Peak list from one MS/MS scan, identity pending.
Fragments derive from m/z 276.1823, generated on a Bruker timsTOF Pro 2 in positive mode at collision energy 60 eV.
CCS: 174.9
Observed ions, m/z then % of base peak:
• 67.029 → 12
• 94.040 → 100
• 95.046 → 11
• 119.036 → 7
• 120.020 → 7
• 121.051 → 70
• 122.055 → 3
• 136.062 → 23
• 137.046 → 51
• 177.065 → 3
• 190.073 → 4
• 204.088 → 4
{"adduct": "[M+H]+", "neutral_mass": "275.1746", "formula": "C14H21N5O", "rdbe": "7", "smiles": "CCC(Cc1nc(-c2nccc(N)n2)no1)C(C)(C)C"}
